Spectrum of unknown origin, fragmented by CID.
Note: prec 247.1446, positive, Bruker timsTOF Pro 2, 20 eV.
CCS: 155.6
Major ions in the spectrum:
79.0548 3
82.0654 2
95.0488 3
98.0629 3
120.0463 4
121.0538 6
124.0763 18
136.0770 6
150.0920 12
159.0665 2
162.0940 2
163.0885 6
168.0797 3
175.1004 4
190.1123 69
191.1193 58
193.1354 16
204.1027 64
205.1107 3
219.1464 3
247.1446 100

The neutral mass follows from [M+H]+ as 247.1446 - 1.0073 = 246.1373 Da.
Accurate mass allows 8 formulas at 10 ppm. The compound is C14H18N2O2 (+2.0 ppm, 7 rings plus double bonds).
Main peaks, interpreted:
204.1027 C12H14NO2+, loss of C2H5N
191.1193 C11H15N2O+, loss of C3H4O
190.1123 C11H14N2O+, loss of C3H5O
175.1004 C11H13NO+, loss of C3H6NO
Structural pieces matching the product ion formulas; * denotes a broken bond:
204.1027 *C(=O)CNC(C)c1oc2ccccc2c1*
Identified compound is 2-{[1-(3-ethyl-1-benzofuran-2-yl)ethyl]amino}acetamide; C14H18N2O2; CCc1c(C(C)NCC(N)=O)oc2ccccc12
